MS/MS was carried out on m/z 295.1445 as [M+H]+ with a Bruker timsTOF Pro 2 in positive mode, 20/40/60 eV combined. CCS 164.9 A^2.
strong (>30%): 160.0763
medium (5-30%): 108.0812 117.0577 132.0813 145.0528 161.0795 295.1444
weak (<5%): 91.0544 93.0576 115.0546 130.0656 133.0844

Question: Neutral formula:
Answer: C18H18N2O2
Question: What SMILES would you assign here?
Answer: N1(C)C(=O)CC(C(=O)N(C)c2ccccc2)c2ccccc21
